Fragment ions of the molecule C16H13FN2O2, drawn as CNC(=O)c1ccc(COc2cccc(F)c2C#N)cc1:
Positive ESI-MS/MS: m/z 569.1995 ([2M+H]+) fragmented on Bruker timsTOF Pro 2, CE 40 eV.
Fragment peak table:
148.0764=10
254.0616=100 <C15H9FNO2+>
285.1039=47 <C16H14FN2O2+>
Ion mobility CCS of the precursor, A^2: 225.8
